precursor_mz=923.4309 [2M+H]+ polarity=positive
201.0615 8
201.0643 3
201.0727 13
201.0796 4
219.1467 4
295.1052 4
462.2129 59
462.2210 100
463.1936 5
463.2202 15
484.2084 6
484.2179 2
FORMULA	C27H28FN3O3
INSTRUMENT	Bruker timsTOF Pro 2
COLLISION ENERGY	40 eV
CCS	291.1
